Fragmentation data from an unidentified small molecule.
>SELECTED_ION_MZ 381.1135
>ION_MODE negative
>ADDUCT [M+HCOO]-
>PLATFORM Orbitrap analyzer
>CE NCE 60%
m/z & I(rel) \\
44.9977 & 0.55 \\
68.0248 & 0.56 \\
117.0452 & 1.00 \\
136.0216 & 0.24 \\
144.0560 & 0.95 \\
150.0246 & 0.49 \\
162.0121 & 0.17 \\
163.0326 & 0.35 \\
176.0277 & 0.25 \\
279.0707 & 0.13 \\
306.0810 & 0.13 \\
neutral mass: 336.1157
precursor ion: C18H17N6O2S-
formula: C17H16N6S
rdbe: 13
smiles: CCc1cc2c(NCc3ccc(-n4cncn4)cc3)ncnc2s1
